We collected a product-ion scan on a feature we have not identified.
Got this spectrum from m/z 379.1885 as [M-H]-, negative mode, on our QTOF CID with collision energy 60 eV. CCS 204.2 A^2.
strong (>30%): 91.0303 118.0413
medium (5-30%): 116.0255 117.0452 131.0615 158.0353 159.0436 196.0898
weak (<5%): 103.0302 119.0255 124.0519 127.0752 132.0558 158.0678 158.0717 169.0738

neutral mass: 380.1961
precursor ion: C20H23N6O2-
fragments: 118.0413 C6H4N3-; 117.0452 C7H5N2-; 91.0303 C5H3N2-
formula: C20H24N6O2
rdbe: 12
groups: amide, aniline nitrogen, nitrile, pyridine, piperidine, imidazole
smiles: Cn1cnc(C(=O)N2CCC(C3OCCC3Nc3ccc(C#N)cn3)CC2)c1
